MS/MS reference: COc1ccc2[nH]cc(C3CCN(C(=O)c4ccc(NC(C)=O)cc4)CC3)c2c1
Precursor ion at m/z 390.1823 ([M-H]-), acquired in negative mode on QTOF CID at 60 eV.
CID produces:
#1 158.062: 100 [C10H8NO-]
#2 157.054: 53 [C10H7NO-]
#3 134.061: 44 [C8H8NO-]
#4 131.038: 32 [C8H5NO-]
#5 360.135: 19 [C21H18N3O3-]
#6 133.053: 16 [C8H7NO-]
#7 213.103: 16 [C13H13N2O-]
#8 333.147: 9
Collision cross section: 197.4
